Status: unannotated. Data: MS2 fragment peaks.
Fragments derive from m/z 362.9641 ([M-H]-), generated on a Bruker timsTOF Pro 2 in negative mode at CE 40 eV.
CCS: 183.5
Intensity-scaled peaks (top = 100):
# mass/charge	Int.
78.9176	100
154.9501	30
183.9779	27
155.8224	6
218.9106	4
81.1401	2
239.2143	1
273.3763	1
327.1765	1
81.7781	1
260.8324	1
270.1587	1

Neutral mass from [M-H]-: 362.9641 + 1.0073 = 363.9714 Da.
Elemental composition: C11H13BrN2O5S, -4.1 ppm, RDBE 6.
Explained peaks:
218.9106 C6H4BrO2S-, loss of C5H8N2O3
154.9501 C6H4Br-, loss of C5H8N2O5S
78.9176 Br-, loss of C11H12N2O5S; bromide
Possible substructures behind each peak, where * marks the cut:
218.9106 *c1ccc(S(*)(=O)=O)cc1Br
154.9501 *c1ccc(*)c(Br)c1
This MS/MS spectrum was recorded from CNC(=O)CN(C)S(=O)(=O)c1ccc(C(=O)O)c(Br)c1, which has the formula C11H13BrN2O5S.
